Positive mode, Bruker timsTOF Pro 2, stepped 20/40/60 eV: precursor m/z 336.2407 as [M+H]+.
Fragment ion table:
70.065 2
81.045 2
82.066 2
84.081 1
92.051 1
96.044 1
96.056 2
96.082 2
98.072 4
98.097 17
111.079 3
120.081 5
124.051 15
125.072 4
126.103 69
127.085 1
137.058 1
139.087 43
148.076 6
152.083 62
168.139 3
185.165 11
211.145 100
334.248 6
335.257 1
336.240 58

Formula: C17H29N5O2
Translate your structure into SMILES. CCc1cc(NC(=O)NC2CCN(CC3CCOC3)CC2)n(C)n1
